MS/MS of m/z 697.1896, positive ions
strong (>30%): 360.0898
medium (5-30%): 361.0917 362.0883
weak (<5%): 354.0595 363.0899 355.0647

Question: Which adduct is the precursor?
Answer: [2M+Na]+
Question: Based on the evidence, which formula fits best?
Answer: C17H15N5OS
Question: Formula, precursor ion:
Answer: C34H30N10NaO2S2+
Question: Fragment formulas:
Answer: 360.0898 C17H15N5NaOS+
Question: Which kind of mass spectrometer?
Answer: Bruker timsTOF Pro 2
Question: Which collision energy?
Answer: stepped 20/40/60 eV
Question: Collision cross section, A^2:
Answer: 243.5
